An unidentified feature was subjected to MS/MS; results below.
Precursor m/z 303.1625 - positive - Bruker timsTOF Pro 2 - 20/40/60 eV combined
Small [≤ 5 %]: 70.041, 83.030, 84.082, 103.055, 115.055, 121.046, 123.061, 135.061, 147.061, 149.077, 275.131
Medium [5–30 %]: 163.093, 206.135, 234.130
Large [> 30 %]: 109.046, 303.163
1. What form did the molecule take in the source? [M+H]+
2. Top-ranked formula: C16H19FN4O
3. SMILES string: CC(C(=O)NCC1(c2ccc(F)cc2)CCC1)n1cncn1
4. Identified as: N-{[1-(4-fluorophenyl)cyclobutyl]methyl}-2-(1H-1,2,4-triazol-1-yl)propanamide
